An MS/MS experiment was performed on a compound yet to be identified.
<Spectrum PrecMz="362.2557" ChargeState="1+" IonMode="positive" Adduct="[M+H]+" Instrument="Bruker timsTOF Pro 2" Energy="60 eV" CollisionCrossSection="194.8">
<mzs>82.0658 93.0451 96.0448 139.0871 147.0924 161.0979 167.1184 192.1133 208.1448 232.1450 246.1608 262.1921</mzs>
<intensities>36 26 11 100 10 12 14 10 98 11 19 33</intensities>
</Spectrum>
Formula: C19H31N5O2
Rdbe: 7
Smiles: C1(N2CCCNC2=O)CCN(c2cc(COC)nc(C(C)(C)C)n2)CC1
